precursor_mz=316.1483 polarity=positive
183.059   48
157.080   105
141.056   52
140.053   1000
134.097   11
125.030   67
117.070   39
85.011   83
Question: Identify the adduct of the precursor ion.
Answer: [M+H]+
Question: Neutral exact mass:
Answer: 315.1405
Question: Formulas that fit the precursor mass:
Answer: C9H23ClFN7S (+0.6 ppm), C17H21N3OS (+1.6 ppm), C15H23FNO3P (+3.4 ppm), C13H21N3O6 (-6.4 ppm); 34 CHNOPSFCl formulas within 10 ppm
Question: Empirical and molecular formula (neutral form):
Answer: C17H21N3OS
Question: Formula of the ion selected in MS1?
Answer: C17H22N3OS+
Question: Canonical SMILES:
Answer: CCc1nc(C(C)NC(=O)NC2Cc3ccccc3C2)cs1
Question: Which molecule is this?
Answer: 1-(2,3-dihydro-1H-inden-2-yl)-3-[1-(2-ethyl-1,3-thiazol-4-yl)ethyl]urea
Question: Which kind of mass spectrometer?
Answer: Bruker timsTOF Pro 2
Question: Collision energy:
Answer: 20/40/60 eV combined
Question: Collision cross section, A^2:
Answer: 178.8
